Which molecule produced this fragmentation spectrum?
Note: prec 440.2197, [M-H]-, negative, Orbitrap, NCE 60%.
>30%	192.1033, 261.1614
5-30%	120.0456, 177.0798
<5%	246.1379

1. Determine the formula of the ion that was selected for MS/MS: C24H30N3O5-
2. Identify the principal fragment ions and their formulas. 261.1614 C15H21N2O2-; 192.1033 C11H14NO2-; 177.0798 C10H11NO2-; 120.0456 C7H6NO-
3. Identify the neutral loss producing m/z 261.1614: C9H9NO3
4. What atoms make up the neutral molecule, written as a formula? C24H31N3O5
5. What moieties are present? amide, methoxy, urea, benzene ring, piperidine
6. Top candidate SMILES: C1CCC(C)(C(=O)NCc2cccc(OC)c2)CN1C(=O)Nc1cc(OC)cc(OC)c1
7. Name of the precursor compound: N1-(3,5-DIMETHOXYPHENYL)-N3-[(3-METHOXYPHENYL)METHYL]-3-METHYLPIPERIDINE-1,3-DICARBOXAMIDE
